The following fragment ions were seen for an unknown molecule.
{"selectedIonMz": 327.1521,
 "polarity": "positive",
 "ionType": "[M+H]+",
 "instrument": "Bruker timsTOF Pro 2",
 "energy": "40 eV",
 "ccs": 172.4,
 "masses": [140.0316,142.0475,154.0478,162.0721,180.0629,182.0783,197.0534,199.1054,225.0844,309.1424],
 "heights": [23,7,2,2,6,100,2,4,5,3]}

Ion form [M+H]+; neutral M computed as 327.1521 - 1.0073 = 326.1448.
Taking C16H20F2N2O3 from the 42 candidates at 10 ppm (+1.9 ppm error, RDBE 7).
Which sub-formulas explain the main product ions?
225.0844 C11H11F2N2O+, loss of C5H10O2
199.1054 C10H13F2N2+, loss of C6H8O3
182.0783 C10H10F2N+, loss of C6H11NO3
180.0629 C10H8F2N+, loss of C6H13NO3
142.0475 C7H6F2N+, loss of C9H15NO3
140.0316 C7H4F2N+, loss of C9H17NO3
Portions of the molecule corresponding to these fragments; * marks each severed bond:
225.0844 *C(=O)NC1CCN(c2ccc(F)cc2F)C1
199.1054 *NC1CCN(c2ccc(F)cc2F)C1
182.0783 *C1CCN(c2ccc(F)cc2F)C1
180.0629 *C1CCN(c2ccc(F)cc2F)C1
We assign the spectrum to 3-{[1-(2,4-difluorophenyl)pyrrolidin-3-yl]carbamoyl}-2,2-dimethylpropanoic acid, formula C16H20F2N2O3, SMILES CC(C)(CC(=O)NC1CCN(c2ccc(F)cc2F)C1)C(=O)O.
